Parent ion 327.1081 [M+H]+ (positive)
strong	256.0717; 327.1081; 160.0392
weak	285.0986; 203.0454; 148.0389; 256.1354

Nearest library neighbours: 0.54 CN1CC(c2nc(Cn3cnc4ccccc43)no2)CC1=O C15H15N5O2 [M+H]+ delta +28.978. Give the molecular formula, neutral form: C16H14N4O4. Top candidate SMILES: CC(=O)N1CC(c2nc(CN3C(=O)c4ccccc4C3=O)no2)C1. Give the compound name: 2-((5-(1-acetylazetidin-3-yl)-1,2,4-oxadiazol-3-yl)methyl)isoindoline-1,3-dione. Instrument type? Orbitrap ID-X. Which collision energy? 20% (normalized).
